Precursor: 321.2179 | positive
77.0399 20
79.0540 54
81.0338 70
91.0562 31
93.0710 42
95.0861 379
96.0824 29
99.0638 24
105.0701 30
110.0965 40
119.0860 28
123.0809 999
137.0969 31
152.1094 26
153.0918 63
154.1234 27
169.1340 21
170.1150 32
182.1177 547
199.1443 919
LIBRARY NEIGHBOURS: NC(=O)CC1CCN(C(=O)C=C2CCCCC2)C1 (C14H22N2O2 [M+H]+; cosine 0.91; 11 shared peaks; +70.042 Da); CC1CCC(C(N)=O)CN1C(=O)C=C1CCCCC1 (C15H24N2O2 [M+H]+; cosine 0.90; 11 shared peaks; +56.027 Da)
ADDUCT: [M+H]+
FORMULA: C18H28N2O3
FRAGMENTS: 199.1443 C10H19N2O2+; 182.1177 C10H16NO2+; 123.0809 C8H11O+; 95.0861 C7H11+; 81.0338 C5H5O+
RDBE: 6
SMILES: NC(=O)C1CCOC1C1CCN(C(=O)C=C2CCCCC2)CC1
INSTRUMENT: Bruker timsTOF Pro 2
COLLISION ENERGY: 40 eV
CCS: 181.2
